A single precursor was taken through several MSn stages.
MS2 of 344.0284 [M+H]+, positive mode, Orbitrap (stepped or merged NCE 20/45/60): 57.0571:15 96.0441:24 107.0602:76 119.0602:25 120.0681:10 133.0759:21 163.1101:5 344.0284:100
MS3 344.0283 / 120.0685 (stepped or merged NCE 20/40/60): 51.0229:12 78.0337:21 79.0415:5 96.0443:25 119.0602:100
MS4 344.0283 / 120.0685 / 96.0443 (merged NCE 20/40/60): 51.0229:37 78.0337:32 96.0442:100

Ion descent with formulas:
C13H15ClN3O2S2+, minus C6H7ClNO2S2 gives C7H8N2+
{"formula": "C13H14ClN3O2S2", "smiles": "CN(C1CN(c2ccccn2)C1)S(=O)(=O)c1ccc(Cl)s1", "name": "5-chloro-N-methyl-N-[1-(pyridin-2-yl)azetidin-3-yl]thiophene-2-sulfonamide"}
